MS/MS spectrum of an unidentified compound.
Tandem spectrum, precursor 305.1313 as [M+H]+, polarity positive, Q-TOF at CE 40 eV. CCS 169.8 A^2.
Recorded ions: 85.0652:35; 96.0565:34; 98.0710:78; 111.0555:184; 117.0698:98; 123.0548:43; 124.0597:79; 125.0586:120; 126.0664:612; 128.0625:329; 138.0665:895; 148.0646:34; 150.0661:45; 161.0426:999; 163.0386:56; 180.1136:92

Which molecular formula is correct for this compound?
C16H20N2O2S
What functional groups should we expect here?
urea; benzene ring; thiophene
Top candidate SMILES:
CC(NC(=O)NC1CCOCC1)c1cc2ccccc2s1
